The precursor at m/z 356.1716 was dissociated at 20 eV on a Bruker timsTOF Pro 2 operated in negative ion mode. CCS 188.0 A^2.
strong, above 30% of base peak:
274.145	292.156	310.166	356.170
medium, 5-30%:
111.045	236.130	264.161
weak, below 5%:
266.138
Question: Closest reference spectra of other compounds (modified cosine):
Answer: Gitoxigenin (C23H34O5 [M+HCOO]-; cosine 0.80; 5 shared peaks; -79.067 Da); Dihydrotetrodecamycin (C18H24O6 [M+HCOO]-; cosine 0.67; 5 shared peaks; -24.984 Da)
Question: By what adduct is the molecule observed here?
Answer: [M+HCOO]-
Question: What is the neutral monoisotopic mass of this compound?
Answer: 311.1733
Question: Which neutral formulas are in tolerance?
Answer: C16H25NO5 (+0.4 ppm), C12H21N7O3 (+9.0 ppm), C15H26N3O2P (-9.2 ppm); 20 CHNOPSFCl formulas within 10 ppm
Question: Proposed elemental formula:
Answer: C16H25NO5
Question: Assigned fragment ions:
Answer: 310.166 C16H24NO5-; 292.156 C16H22NO4-; 274.145 C16H20NO3-; 264.161 C15H22NO3-; 111.045 C6H7O2-
Question: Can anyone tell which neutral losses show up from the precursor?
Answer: CH2O2 (formic acid from the adduct) to 310.166
Question: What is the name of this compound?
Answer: (3R,4S,5R)-3,4,5-trihydroxy-N-{6-oxaspiro[4.5]decan-9-yl}cyclohex-1-ene-1-carboxamide
Question: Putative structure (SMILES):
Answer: O=C(NC1CCOC2(CCCC2)C1)C1=CC(O)C(O)C(O)C1
